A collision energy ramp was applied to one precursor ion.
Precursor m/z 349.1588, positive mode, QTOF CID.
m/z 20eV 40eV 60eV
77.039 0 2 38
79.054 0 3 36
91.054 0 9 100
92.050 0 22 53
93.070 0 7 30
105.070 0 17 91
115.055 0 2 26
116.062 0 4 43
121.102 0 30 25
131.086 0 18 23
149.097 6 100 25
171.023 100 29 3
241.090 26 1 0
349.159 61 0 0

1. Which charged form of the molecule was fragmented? [M+H]+
2. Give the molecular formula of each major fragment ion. 241.090 C12H17O3S+; 149.097 C10H13O+; 131.086 C10H11+; 121.102 C9H13+; 116.062 C9H8+; 115.055 C9H7+; 105.070 C8H9+; 92.050 C6H6N+
3. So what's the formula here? C18H24N2O3S
4. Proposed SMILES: C(NS(=O)(=O)c1cc(C(C)C)c(OCC)cc1C)c1ccccn1
5. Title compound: 4-ethoxy-2-methyl-5-(propan-2-yl)-N-[(pyridin-2-yl)methyl]benzene-1-sulfonamide
